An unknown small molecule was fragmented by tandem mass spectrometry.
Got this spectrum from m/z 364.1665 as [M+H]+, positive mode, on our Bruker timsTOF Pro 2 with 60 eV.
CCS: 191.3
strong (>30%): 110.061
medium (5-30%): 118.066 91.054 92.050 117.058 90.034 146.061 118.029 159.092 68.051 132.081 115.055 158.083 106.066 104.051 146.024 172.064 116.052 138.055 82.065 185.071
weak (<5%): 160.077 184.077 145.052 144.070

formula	C21H21N3O3
smiles	Cc1cccc(NC(=O)c2cccc(NC(=O)Cc3c(C)noc3C)c2)c1
